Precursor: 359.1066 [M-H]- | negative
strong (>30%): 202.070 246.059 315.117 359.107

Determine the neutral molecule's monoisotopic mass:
360.1144
Formulas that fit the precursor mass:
C13H21ClN6O2S (+1.0 ppm), C18H20N2O4S (-1.4 ppm), C18H26ClFS2 (-2.7 ppm), C14H26ClFO5S (-9.6 ppm); 110 CHNOPSFCl formulas within 10 ppm
Which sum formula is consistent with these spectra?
C18H20N2O4S
Candidate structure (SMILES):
CC(C)c1ccc(-c2nc(C(=O)N3CCOCC3C(=O)O)cs2)cc1
Instrument:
Bruker timsTOF Pro 2
Collision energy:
20 eV
Collision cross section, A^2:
257.2
